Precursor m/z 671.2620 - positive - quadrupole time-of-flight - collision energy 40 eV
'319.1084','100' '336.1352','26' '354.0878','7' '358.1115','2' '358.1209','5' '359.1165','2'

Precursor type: [2M+H]+. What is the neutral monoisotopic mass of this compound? 335.1270. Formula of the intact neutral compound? C19H17N3O3. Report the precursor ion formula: C38H35N6O6+. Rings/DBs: 13. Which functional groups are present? amide; benzene ring. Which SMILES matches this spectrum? CN(Cc1cccc(C(N)=O)c1)C(=O)c1ccc(-c2cnco2)cc1. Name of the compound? N-[(3-carbamoylphenyl)methyl]-N-methyl-4-(1,3-oxazol-5-yl)benzamide.
